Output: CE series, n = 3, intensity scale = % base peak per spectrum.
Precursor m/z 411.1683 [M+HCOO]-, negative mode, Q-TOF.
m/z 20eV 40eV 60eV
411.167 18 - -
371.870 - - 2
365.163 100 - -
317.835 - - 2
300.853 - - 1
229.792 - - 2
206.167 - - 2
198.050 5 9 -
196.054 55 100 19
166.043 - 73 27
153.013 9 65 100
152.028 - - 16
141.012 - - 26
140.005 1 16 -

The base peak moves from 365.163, C19H26ClN2O3-, at the lowest energy to 153.013, C8H6ClO-, at the highest.
Peak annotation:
365.163 C19H26ClN2O3-, 196.054 C10H11ClNO-, 166.043 C9H9ClN-, 153.013 C8H6ClO-, 152.028 C8H7ClN-, 141.012 C7H6ClO-, 140.005 C7H5ClO-
What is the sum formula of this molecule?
C19H27ClN2O3
SMILES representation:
C1CC(CNC(=O)N2CCOC(c3cccc(Cl)c3)C2)CC(C)(C)O1
